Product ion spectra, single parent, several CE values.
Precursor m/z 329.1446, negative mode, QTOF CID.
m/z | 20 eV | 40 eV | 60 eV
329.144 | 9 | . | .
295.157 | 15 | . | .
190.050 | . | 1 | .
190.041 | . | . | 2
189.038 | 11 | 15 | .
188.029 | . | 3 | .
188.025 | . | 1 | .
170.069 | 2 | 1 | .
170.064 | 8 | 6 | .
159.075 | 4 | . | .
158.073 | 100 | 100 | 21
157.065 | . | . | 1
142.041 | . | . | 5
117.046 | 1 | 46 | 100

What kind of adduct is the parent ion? [M-H]-. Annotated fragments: 158.073 C9H8N3-. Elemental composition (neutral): C17H22N4OS. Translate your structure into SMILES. CC(SCc1nc(N)c2ccccc2n1)C(=O)NC1CCCC1.
